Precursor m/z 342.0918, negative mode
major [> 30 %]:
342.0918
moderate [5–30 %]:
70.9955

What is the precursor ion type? [M-H]-. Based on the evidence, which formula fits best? C17H17N3O3S. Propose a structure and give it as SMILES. Cc1c(C(=O)N(C)C)sc2[nH]c(=O)n(Cc3ccccc3)c(=O)c12. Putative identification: 3-benzyl-N,N,5-trimethyl-2,4-dioxo-1,2,3,4-tetrahydrothieno[2,3-d]pyrimidine-6-carboxamide. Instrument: Orbitrap ID-X. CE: NCE 20%.
